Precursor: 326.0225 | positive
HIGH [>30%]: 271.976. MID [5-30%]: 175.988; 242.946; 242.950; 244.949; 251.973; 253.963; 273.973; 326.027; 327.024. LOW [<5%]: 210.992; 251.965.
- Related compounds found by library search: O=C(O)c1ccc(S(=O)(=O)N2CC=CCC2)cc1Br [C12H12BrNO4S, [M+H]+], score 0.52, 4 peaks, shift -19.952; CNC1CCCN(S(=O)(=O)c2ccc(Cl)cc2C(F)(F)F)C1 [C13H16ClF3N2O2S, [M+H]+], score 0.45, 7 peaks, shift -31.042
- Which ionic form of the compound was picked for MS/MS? [M+H-NH3]+
- neutral_monoisotopic_mass: 342.0417
- what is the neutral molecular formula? C12H14ClF3N2O2S
- Looking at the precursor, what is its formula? C12H12ClF3NO2S+
- Formula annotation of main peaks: 271.976 C8H6ClF3NO2S+; 242.950 C7H3ClF3O2S+
- Report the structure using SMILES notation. NC1CCN(S(=O)(=O)c2ccc(Cl)cc2C(F)(F)F)CC1
- MS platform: Bruker timsTOF Pro 2
- Collision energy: 20 eV
- CCS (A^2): 157.2
